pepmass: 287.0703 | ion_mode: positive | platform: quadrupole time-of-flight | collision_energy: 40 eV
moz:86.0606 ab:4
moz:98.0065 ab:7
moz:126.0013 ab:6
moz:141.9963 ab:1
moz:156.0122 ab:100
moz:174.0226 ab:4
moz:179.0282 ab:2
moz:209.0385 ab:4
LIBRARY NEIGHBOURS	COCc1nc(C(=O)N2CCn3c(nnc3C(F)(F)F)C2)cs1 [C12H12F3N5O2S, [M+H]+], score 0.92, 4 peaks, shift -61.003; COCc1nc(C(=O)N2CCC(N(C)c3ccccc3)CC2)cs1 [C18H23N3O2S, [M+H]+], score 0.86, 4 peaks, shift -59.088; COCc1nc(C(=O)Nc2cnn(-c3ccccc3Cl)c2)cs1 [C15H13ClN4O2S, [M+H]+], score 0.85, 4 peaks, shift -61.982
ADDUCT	[M+H]+
FORMULA	C11H14N2O5S
FRAGMENTS	209.0385 C9H9N2O2S+; 156.0122 C6H6NO2S+; 126.0013 C5H4NOS+; 98.0065 C4H4NS+; 86.0606 C4H8NO+
NAME	4-[2-(methoxymethyl)-1,3-thiazole-4-carbonyl]morpholine-3-carboxylic acid
SMILES	C1CN(C(=O)c2csc(COC)n2)C(C(=O)O)CO1
